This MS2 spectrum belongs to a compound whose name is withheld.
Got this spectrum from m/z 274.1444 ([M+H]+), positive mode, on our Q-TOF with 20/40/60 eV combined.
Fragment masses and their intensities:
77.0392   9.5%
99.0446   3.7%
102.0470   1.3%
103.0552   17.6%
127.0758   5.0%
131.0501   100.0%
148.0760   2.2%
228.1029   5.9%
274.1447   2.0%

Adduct [M+H]+ -> M = 274.1444 - 1.0073 = 273.1371 Da
10 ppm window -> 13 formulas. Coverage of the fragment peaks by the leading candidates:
C9H19N7OS -0.2 ppm, 29%
C7H21FN5O3P +1.9 ppm, 87%
C16H19NO3 +2.3 ppm, 100%
C10H20N5O2P +6.1 ppm, 31%
C9H16FN7O2 +8.0 ppm, 31%
best_formula=C16H19NO3 ppm_error=+2.3 rdbe=8
Given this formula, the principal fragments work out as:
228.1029 C14H14NO2+, loss of ethanol (C2H6O)
131.0501 C9H7O+, loss of C7H13NO2
127.0758 C7H11O2+, loss of C9H9NO
103.0552 C8H7+, loss of C8H13NO3
99.0446 C5H7O2+, loss of C11H13NO
77.0392 C6H5+, loss of C10H15NO3; phenyl
Substructure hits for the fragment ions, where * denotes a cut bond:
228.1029 *C1CC(C(=O)NCc2coc3ccccc23)C1
131.0501 *Cc1coc2ccccc12
127.0758 *C(=O)C1CC(OCC)C1
99.0446 *OC1CC(C(*)=O)C1
Best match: CCOC1CC(C(=O)NCc2coc3ccccc23)C1 [C16H19NO3]
